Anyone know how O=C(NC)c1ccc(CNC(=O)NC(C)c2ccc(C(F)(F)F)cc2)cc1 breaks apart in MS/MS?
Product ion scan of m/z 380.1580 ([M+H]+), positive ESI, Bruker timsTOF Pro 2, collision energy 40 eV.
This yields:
mz,intensity
187.0873,100
148.0764,65
120.0813,52
173.0578,50
153.0516,30
133.0455,20
191.0818,20
340.1458,15
170.0788,12
160.0398,12
161.1082,10
136.0769,7
CCS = 180.1
